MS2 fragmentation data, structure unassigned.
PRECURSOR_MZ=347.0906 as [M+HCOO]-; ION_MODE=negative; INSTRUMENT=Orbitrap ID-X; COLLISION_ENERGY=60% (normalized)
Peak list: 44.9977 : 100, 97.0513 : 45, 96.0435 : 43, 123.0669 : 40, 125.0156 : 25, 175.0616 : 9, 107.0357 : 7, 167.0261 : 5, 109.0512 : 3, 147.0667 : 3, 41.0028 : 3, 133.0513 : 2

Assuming [M+HCOO]-, what neutral mass results? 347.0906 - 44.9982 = 302.0924 Da.
Taking C15H15ClN4O from the 29 candidates at 5 ppm (-3.4 ppm error, RDBE 10).
The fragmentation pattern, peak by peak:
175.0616 C8H7N4O-, loss of C8H9ClO2
147.0667 C7H7N4-, loss of C9H9ClO3
125.0156 C7H6Cl-, loss of C9H10N4O3
109.0512 C4H5N4-, loss of C12H11ClO3
97.0513 C3H5N4-, loss of C13H11ClO3
96.0435 C3H4N4-, loss of C13H12ClO3
Fragment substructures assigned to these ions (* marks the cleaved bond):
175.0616 *c1ccc(CNc2n[nH]c(C)n2)o1
125.0156 *c1cccc(Cl)c1C
109.0512 *CNc1n[nH]c(C)n1
97.0513 *Nc1n[nH]c(C)n1
Solution: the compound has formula C15H15ClN4O and SMILES c1(C)nc(NCc2ccc(-c3cccc(Cl)c3C)o2)n[nH]1.
